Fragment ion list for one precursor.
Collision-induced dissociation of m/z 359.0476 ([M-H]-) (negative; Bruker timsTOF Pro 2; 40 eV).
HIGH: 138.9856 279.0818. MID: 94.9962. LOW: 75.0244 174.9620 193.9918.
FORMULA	C14H17ClN2O5S
SMILES	O=C(O)c1ccc(S(=O)(=O)NCC(=O)N2CCCCC2)cc1Cl
